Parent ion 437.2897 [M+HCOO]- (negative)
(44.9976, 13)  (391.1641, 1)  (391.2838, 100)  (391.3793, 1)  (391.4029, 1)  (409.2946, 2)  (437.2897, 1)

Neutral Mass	392.2927
Candidate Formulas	C18H41N4O3P (-0.3 ppm), C25H41FS (+0.5 ppm), C24H40O4 (-3.0 ppm), C20H36N6O2 (+3.9 ppm); 9 CHNOPSFCl formulas within 5 ppm
Formula	C24H40O4
Precursor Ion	C25H41O6-
Neutral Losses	CH2O2 (formic acid from the adduct) to 391.2838
Class	Bile acids, alcohols and derivatives
Np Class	Terpenoids; Steroids
Smiles	CC(CCC(=O)O)C1CCC2C3CC(O)C4CC(O)CCC4(C)C3CCC12C
Name	Hyodeoxycholic acid
Instrument	Orbitrap ID-X
Collision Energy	20% (normalized)
